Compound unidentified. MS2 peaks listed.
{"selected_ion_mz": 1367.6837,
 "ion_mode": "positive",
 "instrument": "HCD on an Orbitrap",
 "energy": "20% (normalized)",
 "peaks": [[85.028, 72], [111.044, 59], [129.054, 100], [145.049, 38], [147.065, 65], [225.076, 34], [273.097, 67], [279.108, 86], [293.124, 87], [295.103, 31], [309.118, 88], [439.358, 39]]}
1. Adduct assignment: [M+H]+
2. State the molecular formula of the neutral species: C65H106O30
3. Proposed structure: CC1OC(OC2C(CO)OC(OCC3OC(OC(=O)C45CCC(C)(C)CC4C4=CCC6C7(C)CCC(OC8OCC(O)C(O)C8OC8OC(CO)C(O)C(O)C8OC8OC(C)C(O)C(O)C8O)C(C)(C)C7CCC6(C)C4(C)CC5)C(O)C(O)C3O)C(O)C2O)C(O)C(O)C1O
4. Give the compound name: Raddeanoside R8
